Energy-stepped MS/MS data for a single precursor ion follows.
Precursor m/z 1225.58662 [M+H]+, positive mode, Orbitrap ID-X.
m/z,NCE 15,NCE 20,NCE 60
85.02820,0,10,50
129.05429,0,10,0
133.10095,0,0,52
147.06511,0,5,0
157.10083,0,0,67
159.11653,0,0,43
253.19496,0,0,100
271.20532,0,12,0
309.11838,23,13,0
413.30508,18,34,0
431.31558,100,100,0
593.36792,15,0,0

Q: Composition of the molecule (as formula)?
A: C57H92O28
Q: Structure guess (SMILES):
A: CC1OC(OC2C(CO)OC(OC3CCC4(C)C(=CCC5C4CCC4(C)C5CC5OC6(CCC(C)(COC7OC(CO)C(O)C(O)C7O)O6)C(C)C54)C3)C(OC3OC(CO)C(O)C(OC4OC(CO)C(O)C(O)C4O)C3O)C2O)C(O)C(O)C1O
